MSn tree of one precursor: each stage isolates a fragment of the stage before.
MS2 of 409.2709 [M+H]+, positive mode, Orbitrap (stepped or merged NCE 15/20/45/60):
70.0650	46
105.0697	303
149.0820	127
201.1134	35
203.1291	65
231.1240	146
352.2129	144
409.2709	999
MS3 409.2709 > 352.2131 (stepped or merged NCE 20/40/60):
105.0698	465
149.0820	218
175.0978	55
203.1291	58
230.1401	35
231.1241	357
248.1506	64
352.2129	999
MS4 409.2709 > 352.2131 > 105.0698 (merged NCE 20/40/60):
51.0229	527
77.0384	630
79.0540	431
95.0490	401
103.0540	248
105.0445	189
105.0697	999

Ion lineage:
C23H33N6O+ -(C3H7N)-> C20H26N5O+ -(C12H17N5O)-> C8H9+
1. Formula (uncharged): C23H32N6O
2. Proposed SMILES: CC(NC(=O)C1CCN(c2cncnc2N2CCN(C)CC2)CC1)c1ccccc1
